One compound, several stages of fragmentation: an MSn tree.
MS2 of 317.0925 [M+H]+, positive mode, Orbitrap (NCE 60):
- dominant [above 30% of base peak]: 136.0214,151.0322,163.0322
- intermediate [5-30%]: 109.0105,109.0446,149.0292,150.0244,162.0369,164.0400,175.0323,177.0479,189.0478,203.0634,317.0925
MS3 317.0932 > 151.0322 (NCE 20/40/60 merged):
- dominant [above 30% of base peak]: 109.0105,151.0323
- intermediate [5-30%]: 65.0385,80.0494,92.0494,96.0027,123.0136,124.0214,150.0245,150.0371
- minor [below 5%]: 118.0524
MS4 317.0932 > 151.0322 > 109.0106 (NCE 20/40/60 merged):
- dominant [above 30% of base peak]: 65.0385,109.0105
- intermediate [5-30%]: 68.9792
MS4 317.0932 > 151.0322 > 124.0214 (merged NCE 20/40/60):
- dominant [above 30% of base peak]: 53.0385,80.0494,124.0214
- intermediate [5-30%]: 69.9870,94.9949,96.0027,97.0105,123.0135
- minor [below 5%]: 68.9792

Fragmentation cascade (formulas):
C14H16F3N2OS+ -(C7H9F3O)-> C7H7N2S+ -(CH2N2)-> C6H5S+
C14H16F3N2OS+ -(C7H9F3O)-> C7H7N2S+ -(CHN)-> C6H6NS+
1. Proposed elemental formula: C14H15F3N2OS
2. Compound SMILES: OC(C1CCN(c2nc3ccccc3s2)CC1)C(F)(F)F
